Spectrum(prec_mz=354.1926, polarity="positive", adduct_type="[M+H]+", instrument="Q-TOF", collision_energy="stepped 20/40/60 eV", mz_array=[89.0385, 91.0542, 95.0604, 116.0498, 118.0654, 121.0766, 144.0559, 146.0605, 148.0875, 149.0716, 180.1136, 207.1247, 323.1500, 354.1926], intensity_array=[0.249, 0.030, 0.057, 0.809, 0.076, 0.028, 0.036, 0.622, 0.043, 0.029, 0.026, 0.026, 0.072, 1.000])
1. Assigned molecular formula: C19H23N5O2
2. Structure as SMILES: C(=O)(NC)C1CN(Cc2cc(C#N)ccc2OC)CC1c1cnn(C)c1
